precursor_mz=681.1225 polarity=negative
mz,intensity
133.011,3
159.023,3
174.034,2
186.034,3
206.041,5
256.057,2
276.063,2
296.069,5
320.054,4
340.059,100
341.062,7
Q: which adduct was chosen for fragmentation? [2M-H]-
Calculate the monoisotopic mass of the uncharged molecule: 341.0657
Molecular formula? C11H14F3N3O4S
What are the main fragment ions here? 186.034 C6H8N3O2S-, 159.023 C5H7N2O2S-
Q: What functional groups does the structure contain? carboxylic acid, sulfonamide, pyrrolidine, imidazole, trifluoromethyl
Give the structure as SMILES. Cc1nc(S(=O)(=O)N2CC(C(=O)O)C(C(F)(F)F)C2)cn1C
Compound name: (3S,4S)-1-[(1,2-dimethyl-1H-imidazol-4-yl)sulfonyl]-4-(trifluoromethyl)pyrrolidine-3-carboxylic acid
Instrument: Bruker timsTOF Pro 2
CE: 40 eV
CCS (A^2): 226.9
